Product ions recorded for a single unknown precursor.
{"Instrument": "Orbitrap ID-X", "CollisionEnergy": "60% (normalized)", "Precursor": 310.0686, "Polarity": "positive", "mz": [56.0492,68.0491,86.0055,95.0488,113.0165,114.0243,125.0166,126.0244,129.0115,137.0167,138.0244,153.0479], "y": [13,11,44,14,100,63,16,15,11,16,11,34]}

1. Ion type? [M+H]+
2. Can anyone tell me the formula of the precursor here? C13H16N3O2S2+
3. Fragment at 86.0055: C3H4NS+
4. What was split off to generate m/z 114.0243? C9H10NO2S
5. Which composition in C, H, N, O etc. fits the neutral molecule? C13H15N3O2S2
6. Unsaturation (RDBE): 8
7. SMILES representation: O=S(=O)(NC1CCN(c2nccs2)C1)c1ccccc1
